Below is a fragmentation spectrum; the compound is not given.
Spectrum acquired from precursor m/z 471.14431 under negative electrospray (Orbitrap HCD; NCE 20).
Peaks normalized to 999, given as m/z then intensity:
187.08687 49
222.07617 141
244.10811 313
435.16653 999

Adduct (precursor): [M+Cl]-. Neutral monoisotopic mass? 436.1747. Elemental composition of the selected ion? C23H24ClN4O5-. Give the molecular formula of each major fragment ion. 435.16653 C23H23N4O5-, 244.10811 C13H14N3O2-, 187.08687 C11H11N2O-. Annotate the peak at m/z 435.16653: C23H23N4O5-. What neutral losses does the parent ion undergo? ClH (hydrogen chloride) to 435.16653. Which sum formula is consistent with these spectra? C23H24N4O5. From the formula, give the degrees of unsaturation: 14. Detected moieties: ester; amide; benzene ring. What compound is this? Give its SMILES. c1ccc(NC(=O)Cn2c(=O)c(CCC(=O)NC)nc3ccccc32)cc1C(=O)OCC. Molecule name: ETHYL 3-(2-{3-[2-(METHYLCARBAMOYL)ETHYL]-2-OXO-1,2-DIHYDROQUINOXALIN-1-YL}ACETAMIDO)BENZOATE.
